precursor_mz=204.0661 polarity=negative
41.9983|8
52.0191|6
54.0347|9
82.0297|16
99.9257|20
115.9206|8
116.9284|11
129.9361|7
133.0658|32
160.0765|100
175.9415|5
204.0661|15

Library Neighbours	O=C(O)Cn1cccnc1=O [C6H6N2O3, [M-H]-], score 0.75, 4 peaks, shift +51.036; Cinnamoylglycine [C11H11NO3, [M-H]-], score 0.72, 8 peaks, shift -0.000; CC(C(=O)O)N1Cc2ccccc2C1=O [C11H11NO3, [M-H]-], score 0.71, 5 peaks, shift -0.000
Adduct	[M-H]-
Formula	C11H11NO3
Fragments	160.0765 C10H10NO-, 82.0297 C4H4NO-, 54.0347 C3H4N-
Groups	carboxylic acid; amide; benzene ring
Smiles	O=C(O)c1ccc(C(=O)NC2CC2)cc1
Instrument	Orbitrap ID-X, MSn scans merged into one pseudo-MS2
Collision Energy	stepped or merged NCE 20/30/40/60
